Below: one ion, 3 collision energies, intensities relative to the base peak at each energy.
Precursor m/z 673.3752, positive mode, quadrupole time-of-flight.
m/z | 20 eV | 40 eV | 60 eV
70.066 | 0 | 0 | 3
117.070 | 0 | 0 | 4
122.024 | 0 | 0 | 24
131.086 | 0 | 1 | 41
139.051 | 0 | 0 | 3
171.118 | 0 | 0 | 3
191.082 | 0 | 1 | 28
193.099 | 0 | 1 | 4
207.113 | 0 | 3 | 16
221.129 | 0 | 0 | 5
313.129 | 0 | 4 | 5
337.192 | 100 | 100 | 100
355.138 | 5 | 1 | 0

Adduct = [2M+H]+
Formula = C21H24N2O2
Smiles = O=C(c1cc[nH]c(=O)c1)N1CCCC1CC1CCCc2ccccc21
